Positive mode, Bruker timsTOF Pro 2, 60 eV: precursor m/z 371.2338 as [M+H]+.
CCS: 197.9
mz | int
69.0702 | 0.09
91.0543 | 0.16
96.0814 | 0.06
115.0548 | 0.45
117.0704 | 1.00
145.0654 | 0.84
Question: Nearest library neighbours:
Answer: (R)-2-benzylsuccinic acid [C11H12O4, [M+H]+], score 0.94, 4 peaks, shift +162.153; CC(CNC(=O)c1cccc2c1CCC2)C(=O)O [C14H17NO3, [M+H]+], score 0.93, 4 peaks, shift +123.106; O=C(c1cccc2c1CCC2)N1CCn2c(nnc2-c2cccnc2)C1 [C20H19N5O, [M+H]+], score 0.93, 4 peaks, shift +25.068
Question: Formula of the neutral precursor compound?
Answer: C22H30N2O3
Question: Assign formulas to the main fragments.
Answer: 145.0654 C10H9O+; 117.0704 C9H9+; 115.0548 C9H7+
Question: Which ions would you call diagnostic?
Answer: 91.0543 = benzyl/tropylium
Question: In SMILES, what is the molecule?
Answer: C=CC(C)(C)C(=O)N1CCC(O)(CNC(=O)c2cccc3c2CCC3)CC1
